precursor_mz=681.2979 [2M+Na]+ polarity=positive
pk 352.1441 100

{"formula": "C18H20FN3O2", "instrument": "Bruker timsTOF Pro 2", "collision_energy": "60 eV", "ccs": "258.8"}
